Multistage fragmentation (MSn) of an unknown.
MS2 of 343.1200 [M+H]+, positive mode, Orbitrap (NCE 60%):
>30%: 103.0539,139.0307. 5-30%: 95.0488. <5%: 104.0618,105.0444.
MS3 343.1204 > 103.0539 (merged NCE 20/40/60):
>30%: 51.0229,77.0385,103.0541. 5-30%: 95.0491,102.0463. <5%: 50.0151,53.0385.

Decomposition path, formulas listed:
C19H20ClN2O2+ -(C11H13ClN2O2)-> C8H7+
Question: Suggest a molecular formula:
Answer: C19H19ClN2O2
Question: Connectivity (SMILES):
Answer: Cc1ccc(N2C(=O)CC(NCCc3ccc(Cl)cc3)C2=O)cc1
